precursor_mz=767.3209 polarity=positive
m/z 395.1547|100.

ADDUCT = [2M+Na]+
FORMULA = C21H22F2N2O2
INSTRUMENT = Bruker timsTOF Pro 2
COLLISION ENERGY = stepped 20/40/60 eV
CCS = 262.0
